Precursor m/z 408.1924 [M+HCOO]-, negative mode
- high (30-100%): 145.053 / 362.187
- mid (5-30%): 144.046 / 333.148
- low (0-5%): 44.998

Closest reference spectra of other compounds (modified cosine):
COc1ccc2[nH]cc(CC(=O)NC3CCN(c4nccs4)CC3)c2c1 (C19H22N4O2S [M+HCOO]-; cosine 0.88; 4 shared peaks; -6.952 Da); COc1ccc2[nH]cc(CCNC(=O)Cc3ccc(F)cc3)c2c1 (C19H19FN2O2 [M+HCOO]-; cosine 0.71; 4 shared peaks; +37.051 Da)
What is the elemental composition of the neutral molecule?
C22H25N3O2
Compound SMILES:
CCOc1cccc2[nH]cc(CC(=O)NCC3(c4ccccn4)CCC3)c12
MS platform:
Orbitrap ID-X, MSn scans merged into one pseudo-MS2
Collision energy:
merged NCE 15/20/40/60
